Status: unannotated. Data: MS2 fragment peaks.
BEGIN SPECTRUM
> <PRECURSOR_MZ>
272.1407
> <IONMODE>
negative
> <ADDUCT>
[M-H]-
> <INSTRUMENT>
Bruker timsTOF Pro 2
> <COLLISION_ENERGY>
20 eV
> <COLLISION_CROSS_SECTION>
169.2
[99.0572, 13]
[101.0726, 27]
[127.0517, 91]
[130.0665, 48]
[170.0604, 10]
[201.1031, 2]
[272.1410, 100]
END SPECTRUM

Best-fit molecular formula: C15H19N3O2
Enter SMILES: CCNC(=O)CNC(=O)Cn1cc(C)c2ccccc21
